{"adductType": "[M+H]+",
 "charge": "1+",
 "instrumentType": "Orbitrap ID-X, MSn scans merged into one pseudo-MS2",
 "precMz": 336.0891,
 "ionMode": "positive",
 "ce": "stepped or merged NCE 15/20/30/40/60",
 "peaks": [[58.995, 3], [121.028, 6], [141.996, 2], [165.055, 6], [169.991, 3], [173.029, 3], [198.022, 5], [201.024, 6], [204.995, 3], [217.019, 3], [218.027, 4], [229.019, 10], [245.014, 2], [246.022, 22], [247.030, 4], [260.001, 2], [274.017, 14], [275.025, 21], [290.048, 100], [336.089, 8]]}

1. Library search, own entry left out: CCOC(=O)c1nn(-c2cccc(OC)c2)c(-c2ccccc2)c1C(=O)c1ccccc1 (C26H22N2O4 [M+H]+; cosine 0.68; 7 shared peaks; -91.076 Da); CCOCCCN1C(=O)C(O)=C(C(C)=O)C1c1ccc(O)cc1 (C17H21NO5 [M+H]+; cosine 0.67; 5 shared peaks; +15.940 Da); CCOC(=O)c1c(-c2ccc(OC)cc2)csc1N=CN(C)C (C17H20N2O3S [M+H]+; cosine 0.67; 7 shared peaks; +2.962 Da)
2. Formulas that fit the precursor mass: C9H20ClFN3O5P (+1.5 ppm), C11H15ClF5N3O (-1.7 ppm), C16H17NO5S (-2.7 ppm), C12H13F4N5S (-2.9 ppm), C8H19ClFN5O4S (-3.6 ppm); 39 CHNOPSFCl formulas within 5 ppm
3. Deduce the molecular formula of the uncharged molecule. C16H17NO5S
4. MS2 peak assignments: 290.048 C14H12NO4S+, 275.025 C13H9NO4S+, 274.017 C13H8NO4S+, 246.022 C12H8NO3S+, 229.019 C12H7NO2S+
5. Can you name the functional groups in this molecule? ester; ketone; methoxy; benzene ring; thiazole
6. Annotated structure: c1cc(OC)c(OC)cc1C(=O)c1sc(C)nc1C(=O)OCC
7. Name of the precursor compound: Ethyl 5-(3,4-dimethoxybenzoyl)-2-methyl-1,3-thiazole-4-carboxylate
